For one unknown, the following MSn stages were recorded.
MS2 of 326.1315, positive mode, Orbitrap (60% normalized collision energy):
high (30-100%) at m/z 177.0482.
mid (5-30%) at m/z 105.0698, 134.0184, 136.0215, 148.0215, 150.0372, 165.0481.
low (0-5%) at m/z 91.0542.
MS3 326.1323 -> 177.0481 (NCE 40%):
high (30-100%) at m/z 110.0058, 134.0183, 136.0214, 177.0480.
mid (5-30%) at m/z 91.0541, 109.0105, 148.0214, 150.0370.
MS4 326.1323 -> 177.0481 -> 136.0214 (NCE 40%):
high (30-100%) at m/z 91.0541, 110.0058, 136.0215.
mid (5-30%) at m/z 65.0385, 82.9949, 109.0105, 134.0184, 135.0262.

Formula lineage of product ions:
C18H20N3OS+ -(C9H11NO)-> C9H9N2S+ -(C2H3N)-> C7H6NS+
{"adduct": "[M+H]+", "formula": "C18H19N3OS", "smiles": "Cn1nc(-c2cccs2)cc1CNC(=O)CCc1ccccc1"}
